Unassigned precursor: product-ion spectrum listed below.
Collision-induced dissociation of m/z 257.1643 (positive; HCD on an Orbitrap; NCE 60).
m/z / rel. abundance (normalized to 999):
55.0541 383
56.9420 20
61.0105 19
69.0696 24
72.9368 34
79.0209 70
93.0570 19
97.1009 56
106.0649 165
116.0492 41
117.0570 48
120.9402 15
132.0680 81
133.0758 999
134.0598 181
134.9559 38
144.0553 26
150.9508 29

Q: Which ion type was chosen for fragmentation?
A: [M+H]+
Q: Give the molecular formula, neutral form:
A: C16H20N2O
Q: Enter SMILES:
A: O=C(CC1CCCCC1)Nc1cccc2[nH]ccc12
